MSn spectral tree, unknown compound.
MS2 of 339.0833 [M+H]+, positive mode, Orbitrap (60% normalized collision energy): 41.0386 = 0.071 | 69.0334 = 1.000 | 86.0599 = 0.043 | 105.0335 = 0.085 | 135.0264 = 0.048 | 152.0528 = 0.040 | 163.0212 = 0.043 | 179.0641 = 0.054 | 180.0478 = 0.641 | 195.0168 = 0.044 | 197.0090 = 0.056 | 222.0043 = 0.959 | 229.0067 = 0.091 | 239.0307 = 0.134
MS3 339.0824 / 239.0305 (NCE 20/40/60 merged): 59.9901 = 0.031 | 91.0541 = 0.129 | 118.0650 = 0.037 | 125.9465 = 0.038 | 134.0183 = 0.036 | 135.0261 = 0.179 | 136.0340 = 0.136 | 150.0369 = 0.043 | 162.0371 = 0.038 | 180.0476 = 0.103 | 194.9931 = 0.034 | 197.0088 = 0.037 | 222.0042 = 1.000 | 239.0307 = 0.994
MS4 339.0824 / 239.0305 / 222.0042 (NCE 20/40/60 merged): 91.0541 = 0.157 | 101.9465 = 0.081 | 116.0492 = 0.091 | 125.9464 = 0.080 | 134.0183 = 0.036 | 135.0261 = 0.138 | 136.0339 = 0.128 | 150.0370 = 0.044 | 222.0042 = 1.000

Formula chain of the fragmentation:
C15H19N2O3S2+, minus C5H8O2 gives C10H11N2OS2+, minus H3N gives C10H8NOS2+
Top-ranked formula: C15H18N2O3S2. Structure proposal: COC(=O)c1c(NC(=S)NC(=O)C2CC2)sc2c1CCCC2.
